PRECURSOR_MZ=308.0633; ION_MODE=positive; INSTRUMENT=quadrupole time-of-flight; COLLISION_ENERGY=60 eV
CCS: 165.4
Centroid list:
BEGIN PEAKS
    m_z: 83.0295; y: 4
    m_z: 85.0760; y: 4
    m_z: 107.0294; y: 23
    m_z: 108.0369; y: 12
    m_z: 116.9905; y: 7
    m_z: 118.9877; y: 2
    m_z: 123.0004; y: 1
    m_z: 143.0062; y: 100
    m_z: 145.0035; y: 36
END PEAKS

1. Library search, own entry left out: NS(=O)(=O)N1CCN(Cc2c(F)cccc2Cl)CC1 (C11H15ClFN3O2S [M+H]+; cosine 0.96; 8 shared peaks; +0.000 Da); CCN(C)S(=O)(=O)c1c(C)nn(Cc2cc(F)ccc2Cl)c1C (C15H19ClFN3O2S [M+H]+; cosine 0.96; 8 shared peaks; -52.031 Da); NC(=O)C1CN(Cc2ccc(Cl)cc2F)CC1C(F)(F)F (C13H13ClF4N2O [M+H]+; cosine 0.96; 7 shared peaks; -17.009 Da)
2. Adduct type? [M+H]+
3. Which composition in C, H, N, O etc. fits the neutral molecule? C11H15ClFN3O2S
4. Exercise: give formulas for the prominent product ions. 143.0062 C7H5ClF+; 108.0369 C7H5F+; 107.0294 C7H4F+; 85.0760 C4H9N2+
5. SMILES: NS(=O)(=O)N1CCN(Cc2ccc(Cl)c(F)c2)CC1
